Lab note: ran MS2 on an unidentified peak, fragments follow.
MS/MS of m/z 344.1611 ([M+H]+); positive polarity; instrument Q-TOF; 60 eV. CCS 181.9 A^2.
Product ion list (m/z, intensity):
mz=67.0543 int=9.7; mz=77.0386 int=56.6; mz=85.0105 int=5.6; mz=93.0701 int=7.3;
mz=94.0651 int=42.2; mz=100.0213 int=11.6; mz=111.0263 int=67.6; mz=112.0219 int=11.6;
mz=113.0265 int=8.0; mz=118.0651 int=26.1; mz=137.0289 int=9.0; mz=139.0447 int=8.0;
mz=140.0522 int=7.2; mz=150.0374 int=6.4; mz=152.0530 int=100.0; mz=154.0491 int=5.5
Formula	C16H23F2N3OS
Smiles	Cc1nc(C2CCCN2C(=O)NCC2CCC(F)(F)CC2)cs1
Name	(2R)-N-[(4,4-difluorocyclohexyl)methyl]-2-(2-methyl-1,3-thiazol-4-yl)pyrrolidine-1-carboxamide
